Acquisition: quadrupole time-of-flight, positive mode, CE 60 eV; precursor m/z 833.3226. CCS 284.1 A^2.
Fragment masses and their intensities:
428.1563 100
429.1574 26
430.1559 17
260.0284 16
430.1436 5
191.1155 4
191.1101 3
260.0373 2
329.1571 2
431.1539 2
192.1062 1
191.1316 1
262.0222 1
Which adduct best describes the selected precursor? [2M+Na]+
Molecule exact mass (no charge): 405.1657
What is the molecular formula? C19H27N5OS2
Key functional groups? amide; tertiary amine; thioether; piperazine; thiophene
2D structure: CCN1CCN(C(=O)C(C)Sc2nnc(Cc3cccs3)n2C2CC2)CC1
